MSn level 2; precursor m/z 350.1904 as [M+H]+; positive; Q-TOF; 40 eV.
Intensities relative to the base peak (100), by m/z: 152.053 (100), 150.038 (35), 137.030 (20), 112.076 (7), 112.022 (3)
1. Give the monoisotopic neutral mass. 349.1824
2. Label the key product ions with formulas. 152.053 C8H10NS+, 150.038 C8H8NS+, 137.030 C7H7NS+, 112.076 C6H10NO+
3. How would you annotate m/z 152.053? C8H10NS+
4. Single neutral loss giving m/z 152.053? C10H18N2O2
5. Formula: C18H27N3O2S
6. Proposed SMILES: Cc1csc(C(NC(=O)C2CCN(C(=O)C(C)C)CC2)C2CC2)n1
